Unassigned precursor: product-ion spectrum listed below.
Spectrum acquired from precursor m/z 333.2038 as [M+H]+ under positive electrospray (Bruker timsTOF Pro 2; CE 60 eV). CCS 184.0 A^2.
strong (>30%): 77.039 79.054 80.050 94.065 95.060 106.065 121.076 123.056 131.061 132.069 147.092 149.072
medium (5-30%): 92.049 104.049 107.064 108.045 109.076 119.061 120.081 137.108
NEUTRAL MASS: 332.1961
PRECURSOR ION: C16H25N6O2+
FRAGMENTS: 132.069 C8H8N2+, 123.056 C6H7N2O+, 106.065 C7H8N+
FORMULA: C16H24N6O2
RDBE: 8
GROUPS: amide, pyrazole
SMILES: CCc1nc(C(C)NC(=O)c2cn(C)nc2C2CCOCC2)n[nH]1
NAME: N-[1-(5-ethyl-1H-1,2,4-triazol-3-yl)ethyl]-1-methyl-3-(oxan-4-yl)-1H-pyrazole-4-carboxamide
